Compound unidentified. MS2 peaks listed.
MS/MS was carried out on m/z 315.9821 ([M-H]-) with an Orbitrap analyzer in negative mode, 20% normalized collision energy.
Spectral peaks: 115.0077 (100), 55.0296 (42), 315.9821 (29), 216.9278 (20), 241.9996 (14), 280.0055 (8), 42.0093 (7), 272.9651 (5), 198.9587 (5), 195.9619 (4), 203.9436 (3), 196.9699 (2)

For [M-H]- the neutral molecule weighs 315.9821 + 1.0073 = 316.9894.
33 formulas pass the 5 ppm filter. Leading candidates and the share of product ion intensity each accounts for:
C7H7Cl2F2N5O3 -0.1 ppm, 91%
C8H11Cl2FN3O3P -1.7 ppm, 93%
C9H9ClN5O2PS -2.9 ppm, 100%
C10H9Cl2N5OS -3.5 ppm, 100%
Candidate C10H9Cl2N5OS preferred (-3.5 ppm, RDBE 8); candidates such as C9H9ClN5O2PS achieve the same coverage only with more heteroatom kinds.
Explaining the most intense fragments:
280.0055 C10H7ClN5OS-, loss of hydrogen chloride (ClH)
216.9278 C8H3Cl2OS-, loss of C2H5N5
115.0077 C2H3N4S-, loss of C8H5Cl2NO
Formula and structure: C10H9Cl2N5OS; Cn1nnnc1SCC(=O)Nc1ccc(Cl)cc1Cl
